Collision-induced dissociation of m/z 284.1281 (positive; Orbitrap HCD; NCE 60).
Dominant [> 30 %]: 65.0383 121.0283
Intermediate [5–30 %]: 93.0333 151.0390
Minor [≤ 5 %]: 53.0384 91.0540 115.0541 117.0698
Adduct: [M+H]+
Neutral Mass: 283.1208
Precursor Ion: C17H18NO3+
Fragments: 151.0390 C8H7O3+, 121.0283 C7H5O2+, 93.0333 C6H5O+, 65.0383 C5H5+
Formula: C17H17NO3
Rdbe: 10
Groups: amide, benzene ring, furan
Smiles: c1(C(=O)NC2(c3ccccc3)CC2)occ2c1CCOC2
